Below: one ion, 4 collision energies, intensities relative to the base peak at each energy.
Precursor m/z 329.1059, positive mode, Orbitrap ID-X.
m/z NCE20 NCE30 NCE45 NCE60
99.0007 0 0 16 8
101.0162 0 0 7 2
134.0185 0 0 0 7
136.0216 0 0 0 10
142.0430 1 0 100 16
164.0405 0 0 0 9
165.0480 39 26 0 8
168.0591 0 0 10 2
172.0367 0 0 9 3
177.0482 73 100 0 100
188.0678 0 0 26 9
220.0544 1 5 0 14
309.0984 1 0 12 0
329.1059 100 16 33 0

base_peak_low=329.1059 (C16H17N4O2S+); base_peak_high=177.0482 (C9H9N2S+)
What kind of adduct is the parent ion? [M+H]+. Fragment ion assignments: 220.0544 C10H10N3OS+; 188.0678 C9H8N4O+; 177.0482 C9H9N2S+; 165.0480 C8H9N2S+. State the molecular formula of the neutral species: C16H16N4O2S. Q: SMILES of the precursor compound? Cn1nc(-c2cccs2)cc1CNC(=O)c1cc(C2CC2)on1.
